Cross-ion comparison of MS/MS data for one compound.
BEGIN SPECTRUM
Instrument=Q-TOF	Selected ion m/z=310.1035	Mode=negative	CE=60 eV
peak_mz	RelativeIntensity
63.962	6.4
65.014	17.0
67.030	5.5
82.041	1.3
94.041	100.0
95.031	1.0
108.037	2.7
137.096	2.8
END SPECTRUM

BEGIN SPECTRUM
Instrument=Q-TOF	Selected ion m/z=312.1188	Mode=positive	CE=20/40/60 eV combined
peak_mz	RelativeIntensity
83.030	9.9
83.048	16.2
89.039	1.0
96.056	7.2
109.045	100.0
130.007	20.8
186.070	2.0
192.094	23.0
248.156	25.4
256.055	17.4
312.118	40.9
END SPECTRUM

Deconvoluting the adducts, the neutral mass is 311.1108 from 310.1035 as [M-H]-; 311.1115 from 312.1188 as [M+H]+.
Q: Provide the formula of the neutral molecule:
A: C14H18FN3O2S
Q: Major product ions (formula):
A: from the [M+H]+ precursor, 256.055 C10H11FN3O2S+; 130.007 C3H4N3OS+; 109.045 C7H6F+; 96.056 C4H6N3+
Q: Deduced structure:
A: CC(C)Cn1nccc1NS(=O)(=O)Cc1cccc(F)c1
